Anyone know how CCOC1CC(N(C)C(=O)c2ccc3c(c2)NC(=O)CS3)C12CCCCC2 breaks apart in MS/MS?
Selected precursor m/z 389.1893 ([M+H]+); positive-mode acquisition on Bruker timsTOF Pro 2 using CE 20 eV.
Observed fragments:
- > 30 %: 192.0119 [C9H6NO2S+] / 389.1895 [C21H29N2O3S+]
- 5–30 %: 121.1020 [C9H13+] / 167.1440 [C11H19O+] / 223.0543 / 343.1480 [C19H23N2O2S+]
